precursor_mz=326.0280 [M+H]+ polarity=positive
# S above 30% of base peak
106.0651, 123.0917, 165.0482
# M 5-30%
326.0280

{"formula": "C14H13Cl2N3S", "fragments": "165.0482 C8H9N2S+; 123.0917 C7H11N2+; 106.0651 C7H8N+", "smiles": "c1cccnc1CCNC(=S)Nc1ccc(Cl)c(Cl)c1", "instrument": "Orbitrap ID-X", "collision_energy": "15% (normalized)"}
